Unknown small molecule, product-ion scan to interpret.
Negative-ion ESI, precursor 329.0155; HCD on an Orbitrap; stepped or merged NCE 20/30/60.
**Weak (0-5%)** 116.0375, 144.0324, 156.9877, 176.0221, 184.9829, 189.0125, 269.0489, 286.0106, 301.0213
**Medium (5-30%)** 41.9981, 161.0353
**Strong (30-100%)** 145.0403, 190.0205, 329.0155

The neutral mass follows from [M-H]- as 329.0155 + 1.0073 = 330.0228 Da.
Candidates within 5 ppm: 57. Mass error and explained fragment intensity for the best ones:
C16H11ClN2O2S -0.6 ppm, 98%
C7H13ClFN6O2PS -0.9 ppm, 100%
C11H8F2N4O4S -2.0 ppm, 100%
Fragment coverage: C16H11ClN2O2S equals C11H8F2N4O4S. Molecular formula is C16H11ClN2O2S (-0.6 ppm, RDBE 12).
MS2 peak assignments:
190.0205 C9H6N2OS-, loss of C7H4ClO
145.0403 C8H5N2O-, loss of C8H5ClOS
41.9981 CNO-, loss of C15H10ClNOS; cyanate
Assign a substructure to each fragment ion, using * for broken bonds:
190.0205 *CSc1nc(=O)c2ccccc2[nH]1
145.0403 *c1nc(=O)c2ccccc2[nH]1
The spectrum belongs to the C16H11ClN2O2S compound O=C(CSc1nc(=O)c2ccccc2[nH]1)c1ccc(Cl)cc1.
